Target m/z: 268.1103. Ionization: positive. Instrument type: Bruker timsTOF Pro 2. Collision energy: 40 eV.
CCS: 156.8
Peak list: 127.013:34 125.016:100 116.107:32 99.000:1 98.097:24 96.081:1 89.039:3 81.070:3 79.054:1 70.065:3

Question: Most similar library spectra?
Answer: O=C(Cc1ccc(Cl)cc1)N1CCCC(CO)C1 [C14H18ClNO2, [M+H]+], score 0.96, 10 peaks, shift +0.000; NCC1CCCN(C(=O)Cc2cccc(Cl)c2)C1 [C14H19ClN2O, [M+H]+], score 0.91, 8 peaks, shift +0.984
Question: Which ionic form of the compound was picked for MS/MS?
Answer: [M+H]+
Question: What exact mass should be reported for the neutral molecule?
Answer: 267.1026
Question: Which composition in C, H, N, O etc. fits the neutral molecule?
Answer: C14H18ClNO2
Question: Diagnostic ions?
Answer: 125.016 = chlorobenzyl
Question: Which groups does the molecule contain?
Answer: amide, alcohol, benzene ring, piperidine, aryl chloride
Question: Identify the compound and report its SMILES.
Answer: c1ccc(CC(=O)N2CCCC(CO)C2)c(Cl)c1
